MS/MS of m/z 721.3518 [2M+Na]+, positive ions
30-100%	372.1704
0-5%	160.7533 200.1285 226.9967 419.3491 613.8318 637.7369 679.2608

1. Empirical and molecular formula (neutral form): C18H27N3O2S
2. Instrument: Bruker timsTOF Pro 2
3. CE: 60 eV
4. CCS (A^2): 276.6
